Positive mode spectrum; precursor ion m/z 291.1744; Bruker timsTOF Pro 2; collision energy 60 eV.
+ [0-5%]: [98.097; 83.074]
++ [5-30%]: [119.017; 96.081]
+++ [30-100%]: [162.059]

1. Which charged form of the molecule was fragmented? [M+H]+
2. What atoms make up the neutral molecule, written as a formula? C13H26N2O3S
3. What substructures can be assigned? amide, sulfone, tertiary amine
4. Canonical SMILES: CC(C)N(C(=O)CN(C)C1CCS(=O)(=O)C1)C(C)C
